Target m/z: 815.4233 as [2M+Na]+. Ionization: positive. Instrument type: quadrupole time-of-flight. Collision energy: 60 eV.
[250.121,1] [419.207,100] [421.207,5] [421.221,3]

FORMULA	C22H28N4O3
SMILES	c1(C)cccc2c1CCN(C(=O)CCc1c(C)nc(N3CCOCC3)[nH]c1=O)C2
